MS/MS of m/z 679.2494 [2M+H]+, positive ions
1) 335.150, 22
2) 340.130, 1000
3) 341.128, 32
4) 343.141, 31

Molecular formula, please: C18H17N3O4. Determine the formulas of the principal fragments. 340.130 C18H18N3O4+. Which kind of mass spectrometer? Bruker timsTOF Pro 2. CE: 20 eV. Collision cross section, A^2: 252.0.
